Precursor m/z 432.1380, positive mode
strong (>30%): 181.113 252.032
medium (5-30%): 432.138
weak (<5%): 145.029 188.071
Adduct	[M+H]+
Neutral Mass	431.1315
Formula	C21H22FN3O4S
Smiles	O=C(NCCS(=O)(=O)N1CCN(c2ccccc2F)CC1)c1cc2ccccc2o1
Instrument	Orbitrap ID-X
Collision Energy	NCE 15%
